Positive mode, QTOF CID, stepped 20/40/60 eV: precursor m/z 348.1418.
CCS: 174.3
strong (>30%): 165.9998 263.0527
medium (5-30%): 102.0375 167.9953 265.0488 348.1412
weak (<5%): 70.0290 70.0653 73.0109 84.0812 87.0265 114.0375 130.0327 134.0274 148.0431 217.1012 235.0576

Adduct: [M+H]+
Formula: C14H25N3O3S2
Smiles: O=C(C1CCCN1S(=O)(=O)N1CCCCC1)N1CCSCC1
